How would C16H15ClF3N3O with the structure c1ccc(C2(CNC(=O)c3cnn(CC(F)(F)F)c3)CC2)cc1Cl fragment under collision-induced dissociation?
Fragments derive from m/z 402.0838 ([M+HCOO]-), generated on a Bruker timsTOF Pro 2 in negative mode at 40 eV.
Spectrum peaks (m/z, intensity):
89.014/3 C5HN2-; 102.017/3; 109.021/100 C5H2FN2-; 129.027/73 C5H3F2N2-; 149.034/95 C5H4F3N2-; 356.077/11 C16H14ClF3N3O-; 356.088/3
